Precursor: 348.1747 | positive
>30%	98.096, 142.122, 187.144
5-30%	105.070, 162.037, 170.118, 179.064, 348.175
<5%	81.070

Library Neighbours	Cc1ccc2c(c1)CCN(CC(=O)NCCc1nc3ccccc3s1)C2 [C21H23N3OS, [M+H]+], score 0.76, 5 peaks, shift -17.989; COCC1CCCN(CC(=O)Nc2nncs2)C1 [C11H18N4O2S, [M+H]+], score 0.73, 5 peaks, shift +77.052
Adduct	[M+H]+
Formula	C18H25N3O2S
Fragments	187.144 C9H19N2O2+; 179.064 C9H11N2S+; 170.118 C9H16NO2+; 162.037 C9H8NS+; 142.122 C8H16NO+; 105.070 C8H9+; 98.096 C6H12N+
Groups	amide; alcohol; tertiary amine; benzene ring; piperidine; thiazole
Smiles	O=C(CN1CCCCC1CCO)NCCc1nc2ccccc2s1
Instrument	Orbitrap ID-X
Collision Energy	NCE 30
